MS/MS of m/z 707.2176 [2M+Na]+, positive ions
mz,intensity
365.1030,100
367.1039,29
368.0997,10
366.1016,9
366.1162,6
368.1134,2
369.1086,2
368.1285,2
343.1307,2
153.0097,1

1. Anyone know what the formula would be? C19H19ClN2O2
2. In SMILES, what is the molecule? Cc1ccc(C(=O)N2CC3CC(C2)c2cccc(=O)n2C3)c(Cl)c1
3. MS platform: Bruker timsTOF Pro 2
4. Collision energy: 60 eV
5. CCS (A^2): 248.8
